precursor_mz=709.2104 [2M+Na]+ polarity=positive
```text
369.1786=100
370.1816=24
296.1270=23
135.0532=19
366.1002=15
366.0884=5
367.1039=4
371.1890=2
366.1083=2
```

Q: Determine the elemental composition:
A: C16H17N5O2S
Q: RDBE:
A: 11
Q: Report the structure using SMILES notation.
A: CSc1cnn(-c2ccccc2)c1NC(=O)NCc1ncoc1C
Q: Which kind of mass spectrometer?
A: Bruker timsTOF Pro 2
Q: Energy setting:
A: 60 eV
Q: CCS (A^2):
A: 256.6
